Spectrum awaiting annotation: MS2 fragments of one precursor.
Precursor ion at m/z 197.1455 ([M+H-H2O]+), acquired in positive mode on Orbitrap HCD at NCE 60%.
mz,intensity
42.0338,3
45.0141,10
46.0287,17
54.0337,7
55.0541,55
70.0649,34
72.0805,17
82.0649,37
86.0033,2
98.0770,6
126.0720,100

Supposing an [M+H-H2O]+ ion, M works out to 197.1455 + 17.0033 = 214.1488 Da.
Allowing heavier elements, C9H19BN2O3 fits at -0.4 ppm (RDBE 2).
Product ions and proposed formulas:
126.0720 C5H9BNO2+, loss of C4H9N
82.0649 C5H8N+, loss of C4H10BNO2
72.0805 C4H10N+, loss of C5H8BNO2; valine immonium
70.0649 C4H8N+, loss of C5H10BNO2; pyrrolinium (proline/pyrrolidine immonium)
55.0541 C4H7+, loss of C5H11BN2O2
54.0337 C3H4N+, loss of C6H14BNO2
45.0141 BH2O2+, loss of C9H16N2
Class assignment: Carboxylic acids and derivatives / Amino acids, peptides, and analogues
Pretty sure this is Talabostat, C9H19BN2O3, SMILES CC(C)C(N)C(=O)N1CCCC1B(O)O.
